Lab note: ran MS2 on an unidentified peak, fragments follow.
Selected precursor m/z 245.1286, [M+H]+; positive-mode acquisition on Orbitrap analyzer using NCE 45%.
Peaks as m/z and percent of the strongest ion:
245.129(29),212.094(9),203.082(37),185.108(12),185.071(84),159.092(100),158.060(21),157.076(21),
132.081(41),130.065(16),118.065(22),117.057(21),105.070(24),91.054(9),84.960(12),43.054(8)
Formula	C14H16N2O2
Smiles	O=C(O)c1cnn(-c2ccc(C)cc2)c1C(C)C
